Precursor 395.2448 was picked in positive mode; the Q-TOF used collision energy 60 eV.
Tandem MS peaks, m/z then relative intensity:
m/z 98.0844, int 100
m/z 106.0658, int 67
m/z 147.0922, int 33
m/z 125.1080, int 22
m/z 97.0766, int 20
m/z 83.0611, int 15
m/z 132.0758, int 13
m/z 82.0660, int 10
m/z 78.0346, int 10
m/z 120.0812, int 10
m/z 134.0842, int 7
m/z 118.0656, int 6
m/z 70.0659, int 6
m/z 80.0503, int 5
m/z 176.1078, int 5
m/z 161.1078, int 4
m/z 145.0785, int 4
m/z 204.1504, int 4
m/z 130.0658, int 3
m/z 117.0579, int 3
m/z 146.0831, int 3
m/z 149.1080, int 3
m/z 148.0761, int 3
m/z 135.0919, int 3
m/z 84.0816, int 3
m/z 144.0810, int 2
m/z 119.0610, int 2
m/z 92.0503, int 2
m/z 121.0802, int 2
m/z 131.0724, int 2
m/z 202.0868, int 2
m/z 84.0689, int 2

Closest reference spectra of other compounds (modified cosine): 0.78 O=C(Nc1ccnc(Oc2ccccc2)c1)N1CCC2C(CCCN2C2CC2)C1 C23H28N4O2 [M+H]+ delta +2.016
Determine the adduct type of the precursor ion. [M+H]+
Neutral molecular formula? C23H30N4O2
Assign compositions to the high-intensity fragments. 147.0922 C9H11N2+, 106.0658 C7H8N+, 98.0844 C5H10N2+
From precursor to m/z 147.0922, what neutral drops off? C14H20N2O2
Structure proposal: COc1ccc2c(c1)CCCN2C(=O)CN1CCN(C(C)c2ccccn2)CC1
